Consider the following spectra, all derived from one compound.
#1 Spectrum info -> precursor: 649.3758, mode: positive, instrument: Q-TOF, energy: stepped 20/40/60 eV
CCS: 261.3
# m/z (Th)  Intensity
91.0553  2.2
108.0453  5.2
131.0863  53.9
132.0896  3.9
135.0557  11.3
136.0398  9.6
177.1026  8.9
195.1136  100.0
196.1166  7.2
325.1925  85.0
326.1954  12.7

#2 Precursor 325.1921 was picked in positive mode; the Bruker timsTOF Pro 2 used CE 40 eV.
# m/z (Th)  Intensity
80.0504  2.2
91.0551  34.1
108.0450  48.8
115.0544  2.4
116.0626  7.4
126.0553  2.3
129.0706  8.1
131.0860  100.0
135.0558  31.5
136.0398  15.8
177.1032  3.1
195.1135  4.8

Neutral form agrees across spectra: 324.1843 from 649.3758 as [2M+H]+, 324.1848 from 325.1921 as [M+H]+.
Question: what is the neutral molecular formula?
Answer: C20H24N2O2
Question: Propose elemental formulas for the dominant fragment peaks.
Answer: from the [2M+H]+ precursor, 325.1925 C20H25N2O2+, 195.1136 C10H15N2O2+, 136.0398 C7H6NO2+, 135.0557 C7H7N2O+, 131.0863 C10H11+
Question: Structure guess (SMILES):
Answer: CCCN(C(=O)c1cc(C)cc(O)n1)C1CCc2ccccc2C1
